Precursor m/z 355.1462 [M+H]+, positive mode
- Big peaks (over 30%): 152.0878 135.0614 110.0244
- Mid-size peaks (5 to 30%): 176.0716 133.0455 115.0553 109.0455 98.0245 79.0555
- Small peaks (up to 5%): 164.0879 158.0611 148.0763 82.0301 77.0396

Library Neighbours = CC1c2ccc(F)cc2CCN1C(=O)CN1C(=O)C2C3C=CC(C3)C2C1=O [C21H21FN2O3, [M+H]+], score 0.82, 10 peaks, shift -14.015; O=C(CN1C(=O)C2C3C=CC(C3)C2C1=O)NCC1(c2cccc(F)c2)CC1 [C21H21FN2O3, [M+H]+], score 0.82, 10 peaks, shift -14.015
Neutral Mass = 354.1380
Formula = C20H19FN2O3
Groups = amide, imide, benzene ring, aryl fluoride
Smiles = O=C(CN1C(=O)C2C3C=CC(C3)C2C1=O)NC1(c2ccc(F)cc2)CC1
Instrument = Bruker timsTOF Pro 2
Collision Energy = 40 eV
Ccs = 181.6
